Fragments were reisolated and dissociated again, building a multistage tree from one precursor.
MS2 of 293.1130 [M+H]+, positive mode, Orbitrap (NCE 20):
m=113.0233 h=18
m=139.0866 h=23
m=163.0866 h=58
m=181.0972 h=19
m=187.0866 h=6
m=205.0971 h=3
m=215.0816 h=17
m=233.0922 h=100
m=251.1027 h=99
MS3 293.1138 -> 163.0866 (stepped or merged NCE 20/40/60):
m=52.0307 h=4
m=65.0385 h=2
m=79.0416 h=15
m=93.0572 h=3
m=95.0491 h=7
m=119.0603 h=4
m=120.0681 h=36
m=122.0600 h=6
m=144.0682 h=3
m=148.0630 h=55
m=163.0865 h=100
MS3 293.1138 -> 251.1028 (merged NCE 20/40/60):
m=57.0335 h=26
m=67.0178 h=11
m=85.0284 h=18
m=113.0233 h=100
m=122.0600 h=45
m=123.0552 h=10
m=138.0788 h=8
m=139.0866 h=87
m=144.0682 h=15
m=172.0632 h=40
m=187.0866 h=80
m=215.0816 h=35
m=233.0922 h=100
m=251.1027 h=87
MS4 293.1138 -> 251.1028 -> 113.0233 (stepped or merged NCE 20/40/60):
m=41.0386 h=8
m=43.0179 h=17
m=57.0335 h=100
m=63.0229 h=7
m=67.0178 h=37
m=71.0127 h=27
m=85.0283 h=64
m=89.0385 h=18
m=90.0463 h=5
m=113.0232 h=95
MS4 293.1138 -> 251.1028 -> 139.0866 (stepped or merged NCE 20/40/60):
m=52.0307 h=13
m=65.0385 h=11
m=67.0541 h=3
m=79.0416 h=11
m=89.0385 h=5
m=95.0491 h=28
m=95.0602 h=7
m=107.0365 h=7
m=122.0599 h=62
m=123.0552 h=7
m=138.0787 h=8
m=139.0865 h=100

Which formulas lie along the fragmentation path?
C14H17N2O5+ -(C5H6O4)-> C9H11N2O+
C14H17N2O5+ -(C2H2O)-> C12H15N2O4+ -(C7H10N2O)-> C5H5O3+
C14H17N2O5+ -(C2H2O)-> C12H15N2O4+ -(C5H4O3)-> C7H11N2O+
Provide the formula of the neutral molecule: C14H16N2O5. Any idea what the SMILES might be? COc1ccc(NC(C)=O)c(NC(=O)C2CC2C(=O)O)c1.
